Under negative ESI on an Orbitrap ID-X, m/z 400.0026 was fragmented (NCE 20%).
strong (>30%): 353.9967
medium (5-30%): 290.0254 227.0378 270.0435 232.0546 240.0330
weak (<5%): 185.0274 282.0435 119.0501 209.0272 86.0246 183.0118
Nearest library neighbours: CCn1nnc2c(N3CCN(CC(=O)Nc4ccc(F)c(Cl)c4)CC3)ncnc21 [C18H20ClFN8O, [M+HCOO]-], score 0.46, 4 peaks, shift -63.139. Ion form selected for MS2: [M+HCOO]-. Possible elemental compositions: C10H8ClF6NO4 (-0.6 ppm), C12H15Cl2NO5S (-1.1 ppm), C8H13ClF2NO8P (+2.4 ppm); 63 CHNOPSFCl formulas within 5 ppm. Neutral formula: C12H15Cl2NO5S. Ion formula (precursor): C13H16Cl2NO7S-. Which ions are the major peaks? 353.9967 C12H14Cl2NO5S-; 290.0254 C11H13ClNO4S-; 282.0435 C12H12NO5S-; 270.0435 C11H12NO5S-; 240.0330 C10H10NO4S-; 227.0378 C10H11O4S-; 185.0274 C8H9O3S-. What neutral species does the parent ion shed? CH2O2 (formic acid from the adduct) to 353.9967. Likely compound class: Benzenesulfonyl compounds. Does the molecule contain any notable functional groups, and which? amide; sulfone; alcohol; benzene ring. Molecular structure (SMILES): CS(=O)(=O)c1ccc(C(O)C(CO)NC(=O)C(Cl)Cl)cc1. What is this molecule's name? thiamphenicol.
